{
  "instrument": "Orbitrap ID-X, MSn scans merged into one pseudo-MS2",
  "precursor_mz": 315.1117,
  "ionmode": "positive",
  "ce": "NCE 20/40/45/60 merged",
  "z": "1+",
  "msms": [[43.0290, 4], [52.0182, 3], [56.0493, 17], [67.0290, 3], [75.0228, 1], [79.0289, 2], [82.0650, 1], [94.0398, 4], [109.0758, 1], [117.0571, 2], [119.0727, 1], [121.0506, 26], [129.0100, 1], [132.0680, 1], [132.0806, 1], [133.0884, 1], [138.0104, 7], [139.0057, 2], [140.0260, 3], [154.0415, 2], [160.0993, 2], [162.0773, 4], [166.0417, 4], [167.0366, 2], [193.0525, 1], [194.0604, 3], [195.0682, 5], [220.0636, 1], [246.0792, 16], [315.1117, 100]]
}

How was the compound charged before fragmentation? [M+H]+
Write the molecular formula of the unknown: C15H15ClN6
For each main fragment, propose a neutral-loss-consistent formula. 195.0682 C10H12ClN2+, 166.0417 C9H9ClN+, 162.0773 C7H8N5+, 138.0104 C7H5ClN+, 121.0506 C5H5N4+, 56.0493 C3H6N+
Anyone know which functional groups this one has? aniline nitrogen, benzene ring, piperazine, aryl chloride
Annotation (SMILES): Clc1ccc(N2CCN(c3ccc4nncn4n3)CC2)cc1
